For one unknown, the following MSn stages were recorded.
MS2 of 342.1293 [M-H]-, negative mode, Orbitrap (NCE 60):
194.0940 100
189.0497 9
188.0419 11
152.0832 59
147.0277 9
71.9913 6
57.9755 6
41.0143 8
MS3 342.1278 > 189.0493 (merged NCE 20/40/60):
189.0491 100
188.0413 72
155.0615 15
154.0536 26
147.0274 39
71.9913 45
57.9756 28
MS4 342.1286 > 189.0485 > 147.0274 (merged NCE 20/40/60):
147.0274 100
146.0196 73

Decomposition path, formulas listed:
C18H20N3O2S- -(C8H11NO2)-> C10H9N2S- -(CH2N2)-> C9H7S-
1. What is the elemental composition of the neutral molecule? C18H21N3O2S
2. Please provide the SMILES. CC(=O)N1CCC(C(=O)Nc2nc(-c3ccccc3C)cs2)CC1
